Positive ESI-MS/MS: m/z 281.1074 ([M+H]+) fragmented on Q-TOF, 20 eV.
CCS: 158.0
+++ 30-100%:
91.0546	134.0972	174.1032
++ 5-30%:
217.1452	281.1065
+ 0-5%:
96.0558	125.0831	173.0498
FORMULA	C12H16N4O2S
SMILES	CN(Cc1ncnn1C)S(=O)(=O)Cc1ccccc1
